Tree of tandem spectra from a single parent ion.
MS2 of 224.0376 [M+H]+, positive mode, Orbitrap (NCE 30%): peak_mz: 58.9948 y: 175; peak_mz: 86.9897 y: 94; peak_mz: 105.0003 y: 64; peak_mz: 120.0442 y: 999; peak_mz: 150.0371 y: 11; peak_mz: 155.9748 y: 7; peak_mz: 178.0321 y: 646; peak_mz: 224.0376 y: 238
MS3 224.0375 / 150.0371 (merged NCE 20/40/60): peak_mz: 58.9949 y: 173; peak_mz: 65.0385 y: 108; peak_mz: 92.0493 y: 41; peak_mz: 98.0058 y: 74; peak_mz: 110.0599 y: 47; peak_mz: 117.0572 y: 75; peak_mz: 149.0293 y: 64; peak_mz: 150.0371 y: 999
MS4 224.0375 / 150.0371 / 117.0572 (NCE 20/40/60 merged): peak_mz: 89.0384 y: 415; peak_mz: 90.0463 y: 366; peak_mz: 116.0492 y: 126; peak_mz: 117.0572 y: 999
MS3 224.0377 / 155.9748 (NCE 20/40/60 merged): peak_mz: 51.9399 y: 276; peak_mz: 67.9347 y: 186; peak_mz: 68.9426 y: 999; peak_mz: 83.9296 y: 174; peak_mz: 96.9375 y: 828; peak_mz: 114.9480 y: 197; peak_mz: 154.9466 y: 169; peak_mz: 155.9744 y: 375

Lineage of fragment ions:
C10H10NO3S+, minus C2H2O3 gives C8H8NS+, minus HS gives C8H7N+
Question: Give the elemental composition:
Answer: C10H9NO3S
Question: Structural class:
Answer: Organic acids and derivatives / Carboxylic acids and derivatives
Question: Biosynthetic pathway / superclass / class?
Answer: Alkaloids > Serine alkaloids > Thiazole alkaloids
Question: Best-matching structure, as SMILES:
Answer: O=C(O)C1CSC(c2ccccc2O)=N1
Question: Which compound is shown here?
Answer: Dihydroaeruginoic acid
Question: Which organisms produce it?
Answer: Zymoseptoria tritici, Septoria tritici
